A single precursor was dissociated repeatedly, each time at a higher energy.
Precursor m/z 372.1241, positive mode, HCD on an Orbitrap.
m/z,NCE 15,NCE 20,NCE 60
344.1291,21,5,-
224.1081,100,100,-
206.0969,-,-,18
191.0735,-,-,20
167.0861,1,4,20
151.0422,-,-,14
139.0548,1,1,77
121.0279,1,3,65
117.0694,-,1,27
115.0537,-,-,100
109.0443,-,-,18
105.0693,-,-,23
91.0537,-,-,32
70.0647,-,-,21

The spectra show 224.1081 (C12H15FNO2+) as the strongest signal at low energy, with 115.0537 (C9H7+) taking its place at high energy.
Q: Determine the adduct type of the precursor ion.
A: [M+H]+
Q: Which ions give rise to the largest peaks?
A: 344.1291 C19H19FNO4+, 224.1081 C12H15FNO2+, 139.0548 C8H8FO+, 121.0279 C7H5O2+, 117.0694 C9H9+, 115.0537 C9H7+, 109.0443 C7H6F+, 105.0693 C8H9+
Q: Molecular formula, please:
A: C20H18FNO5
Q: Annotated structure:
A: O(C)c1ccc(F)cc1C(=O)CN1C(=O)c2ccccc2OC(CC)C1=O
